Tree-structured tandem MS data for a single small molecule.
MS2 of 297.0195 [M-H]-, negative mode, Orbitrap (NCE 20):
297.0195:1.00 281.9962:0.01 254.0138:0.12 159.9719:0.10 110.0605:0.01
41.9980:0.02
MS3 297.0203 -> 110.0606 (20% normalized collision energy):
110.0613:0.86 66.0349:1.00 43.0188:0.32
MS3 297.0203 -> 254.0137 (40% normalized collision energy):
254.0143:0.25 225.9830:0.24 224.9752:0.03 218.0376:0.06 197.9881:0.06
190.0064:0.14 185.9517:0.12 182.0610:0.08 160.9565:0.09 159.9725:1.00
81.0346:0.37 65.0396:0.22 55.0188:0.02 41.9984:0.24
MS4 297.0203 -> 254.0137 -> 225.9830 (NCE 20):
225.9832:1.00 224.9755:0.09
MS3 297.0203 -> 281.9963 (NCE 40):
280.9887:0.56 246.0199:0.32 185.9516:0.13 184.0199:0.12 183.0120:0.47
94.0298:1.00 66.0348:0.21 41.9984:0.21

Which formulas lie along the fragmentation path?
C13H11Cl2N2O2- -(C7H3Cl2NO)-> C6H8NO-
C13H11Cl2N2O2- -(CHNO)-> C12H10Cl2NO- -(C2H4)-> C10H6Cl2NO-
C13H11Cl2N2O2- -(CH3)-> C12H8Cl2N2O2-
FORMULA	C13H12Cl2N2O2
SMILES	CC1(C2CC2)NC(=O)N(c2cc(Cl)cc(Cl)c2)C1=O
